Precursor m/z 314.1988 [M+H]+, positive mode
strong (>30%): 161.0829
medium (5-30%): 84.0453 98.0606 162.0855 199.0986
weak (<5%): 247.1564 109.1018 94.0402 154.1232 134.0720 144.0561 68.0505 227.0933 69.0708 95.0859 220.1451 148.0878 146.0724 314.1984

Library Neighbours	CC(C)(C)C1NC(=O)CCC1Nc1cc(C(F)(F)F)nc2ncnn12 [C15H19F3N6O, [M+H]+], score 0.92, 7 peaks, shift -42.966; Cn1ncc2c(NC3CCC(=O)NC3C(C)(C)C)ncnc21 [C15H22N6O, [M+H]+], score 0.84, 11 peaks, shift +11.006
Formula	C17H23N5O
Precursor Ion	C17H24N5O+
Rdbe	9
Smiles	C1(c2nc(C#N)cc(NC3CCC(=O)NC3C(C)(C)C)n2)CC1
Instrument	Bruker timsTOF Pro 2
Collision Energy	40 eV
